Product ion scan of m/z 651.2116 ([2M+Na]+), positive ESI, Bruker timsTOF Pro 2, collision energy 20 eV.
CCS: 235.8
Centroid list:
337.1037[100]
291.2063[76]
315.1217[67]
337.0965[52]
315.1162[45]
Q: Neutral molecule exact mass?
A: 314.1100
Q: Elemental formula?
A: C14H19FN2O3S
